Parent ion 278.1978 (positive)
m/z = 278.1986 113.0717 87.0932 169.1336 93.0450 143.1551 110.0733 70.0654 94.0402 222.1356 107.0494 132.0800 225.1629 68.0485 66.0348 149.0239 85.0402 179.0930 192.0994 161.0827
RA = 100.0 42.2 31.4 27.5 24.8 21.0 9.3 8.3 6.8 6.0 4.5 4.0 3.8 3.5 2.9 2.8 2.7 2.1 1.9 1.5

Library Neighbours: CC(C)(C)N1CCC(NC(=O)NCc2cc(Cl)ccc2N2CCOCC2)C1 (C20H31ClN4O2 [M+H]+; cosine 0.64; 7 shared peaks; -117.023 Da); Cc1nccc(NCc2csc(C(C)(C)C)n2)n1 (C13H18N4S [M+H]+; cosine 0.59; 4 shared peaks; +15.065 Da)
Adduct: [M+H]+
Neutral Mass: 277.1903
Formula: C14H23N5O
Neutral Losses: C4H8 (butene) to 222.1356
Diagnostic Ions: 70.0654 = pyrrolinium (proline/pyrrolidine immonium)
Smiles: CC(C)(C)N1CCC(NC(=O)NCc2cnccn2)C1
Name: 3-(1-tert-butylpyrrolidin-3-yl)-1-[(pyrazin-2-yl)methyl]urea
Instrument: Bruker timsTOF Pro 2
Collision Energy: 20/40/60 eV combined
Ccs: 165.7
